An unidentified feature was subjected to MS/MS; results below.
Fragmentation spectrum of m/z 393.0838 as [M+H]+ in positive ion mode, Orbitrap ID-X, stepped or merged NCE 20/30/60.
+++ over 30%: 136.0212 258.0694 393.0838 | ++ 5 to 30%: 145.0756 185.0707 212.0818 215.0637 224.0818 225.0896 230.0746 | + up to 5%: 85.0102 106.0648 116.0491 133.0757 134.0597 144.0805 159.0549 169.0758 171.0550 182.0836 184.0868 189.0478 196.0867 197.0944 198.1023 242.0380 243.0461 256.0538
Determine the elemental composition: C20H16N4OS2. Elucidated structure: Cc1ccccc1-n1nc2c(c1NC(=O)c1nc3ccccc3s1)CSC2.
